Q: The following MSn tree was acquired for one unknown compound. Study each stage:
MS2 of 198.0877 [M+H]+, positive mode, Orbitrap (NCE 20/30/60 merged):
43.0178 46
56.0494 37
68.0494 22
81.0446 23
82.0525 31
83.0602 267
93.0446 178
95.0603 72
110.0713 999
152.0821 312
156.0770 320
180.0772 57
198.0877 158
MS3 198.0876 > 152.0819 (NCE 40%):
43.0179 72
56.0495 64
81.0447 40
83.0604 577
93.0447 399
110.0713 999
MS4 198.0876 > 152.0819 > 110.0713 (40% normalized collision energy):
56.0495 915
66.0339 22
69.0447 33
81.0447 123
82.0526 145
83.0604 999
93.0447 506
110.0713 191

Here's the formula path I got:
C8H12N3O3+ -(CH2O2)-> C7H10N3O+ -(C2H2O)-> C5H8N3+
FORMULA	C8H11N3O3
CLASS	Organic acids and derivatives > Carboxylic acids and derivatives > Amino acids, peptides, and analogues
NP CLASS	Amino acids and Peptides; Small peptides; Dipeptides
SMILES	OC(=O)C(Cc1cnc[nH]1)NC(C)=O
NAME	N-Acetyl-L-histidine
